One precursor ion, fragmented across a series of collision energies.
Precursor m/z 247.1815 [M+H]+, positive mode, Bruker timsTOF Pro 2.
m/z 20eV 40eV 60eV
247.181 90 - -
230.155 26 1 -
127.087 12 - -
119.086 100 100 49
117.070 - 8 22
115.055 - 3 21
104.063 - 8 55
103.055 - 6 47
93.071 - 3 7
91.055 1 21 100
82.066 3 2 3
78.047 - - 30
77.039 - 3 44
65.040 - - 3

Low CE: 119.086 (C9H11+) most intense. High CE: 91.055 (C7H7+) most intense.
Fragments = 230.155 C15H20NO+, 127.087 C6H11N2O+, 119.086 C9H11+, 117.070 C9H9+, 115.055 C9H7+, 104.063 C8H8+, 103.055 C8H7+, 91.055 C7H7+
Formula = C15H22N2O
Smiles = CCc1cccc(CN2CC(C)C(C(N)=O)C2)c1
